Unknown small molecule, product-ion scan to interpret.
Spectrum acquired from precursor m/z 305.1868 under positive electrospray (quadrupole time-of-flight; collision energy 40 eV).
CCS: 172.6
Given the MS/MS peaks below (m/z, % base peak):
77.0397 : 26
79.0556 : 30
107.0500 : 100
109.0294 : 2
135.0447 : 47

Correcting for [M+H]+, the parent compound comes out at 305.1868 - 1.0073 = 304.1795 Da.
Tolerance 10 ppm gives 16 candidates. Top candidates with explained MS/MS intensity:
C10H24N8OS +0.5 ppm, 100%
C14H25FN2O4 -1.0 ppm, 100%
C17H24N2O3 +2.7 ppm, 100%
C11H25N6O2P +6.1 ppm, 77%
Equal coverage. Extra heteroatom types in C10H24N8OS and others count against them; C17H24N2O3 stands (+2.7 ppm, RDBE 7).
Going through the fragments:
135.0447 C8H7O2+, loss of C9H18N2O
107.0500 C7H7O+, loss of C10H18N2O2
79.0556 C6H7+, loss of C11H18N2O3
77.0397 C6H5+, loss of C11H20N2O3
On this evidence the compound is 2-[1-(2-cyclopropylfuran-3-carbonyl)piperidin-4-yl]-N,N-dimethylacetamide (C17H24N2O3), SMILES O=C(c1ccoc1C1CC1)N1CCC(CC(=O)N(C)C)CC1.
Isomers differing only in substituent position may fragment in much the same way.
